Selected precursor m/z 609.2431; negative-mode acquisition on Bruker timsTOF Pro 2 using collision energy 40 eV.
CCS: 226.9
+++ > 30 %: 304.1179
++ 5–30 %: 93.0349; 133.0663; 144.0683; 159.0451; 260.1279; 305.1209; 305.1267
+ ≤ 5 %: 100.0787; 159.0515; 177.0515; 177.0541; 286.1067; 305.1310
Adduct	[2M-H]-
Formula	C16H19NO5
Rdbe	8
Smiles	O=C(O)CC1CN(C(=O)C2COc3ccccc3C2)CCO1
